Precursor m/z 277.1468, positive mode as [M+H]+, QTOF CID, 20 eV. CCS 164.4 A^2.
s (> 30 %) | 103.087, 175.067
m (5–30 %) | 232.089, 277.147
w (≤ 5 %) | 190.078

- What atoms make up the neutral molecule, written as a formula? C14H17FN4O
- Exercise: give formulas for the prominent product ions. 232.089 C12H11FN3O+; 175.067 C10H8FN2+; 103.087 C4H11N2O+
- So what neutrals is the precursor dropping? C2H7N (dimethylamine or ethylamine) to 232.089
- Sum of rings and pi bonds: 8
- Structure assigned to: 2-(dimethylamino)-N-[(4-fluorophenyl)(1H-imidazol-2-yl)methyl]acetamide
- Give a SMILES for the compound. CN(C)CC(=O)NC(c1ccc(F)cc1)c1ncc[nH]1
